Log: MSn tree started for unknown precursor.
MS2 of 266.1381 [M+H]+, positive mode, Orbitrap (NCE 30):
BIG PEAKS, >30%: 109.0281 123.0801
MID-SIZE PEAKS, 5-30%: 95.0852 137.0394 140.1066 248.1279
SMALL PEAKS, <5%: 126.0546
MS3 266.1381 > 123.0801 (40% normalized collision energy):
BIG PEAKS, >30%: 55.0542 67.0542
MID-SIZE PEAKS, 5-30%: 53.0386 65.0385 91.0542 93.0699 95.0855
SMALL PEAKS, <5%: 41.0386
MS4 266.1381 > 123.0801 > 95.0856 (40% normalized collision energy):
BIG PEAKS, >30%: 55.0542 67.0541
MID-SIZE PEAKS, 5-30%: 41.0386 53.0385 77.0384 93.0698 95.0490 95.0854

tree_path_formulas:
C14H20NO4+ -(C6H9NO3)-> C8H11O+ -(CO)-> C7H11+
Determine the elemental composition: C14H19NO4. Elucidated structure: Cc1occc1C(=O)NC1CCCCCC1C(=O)O.
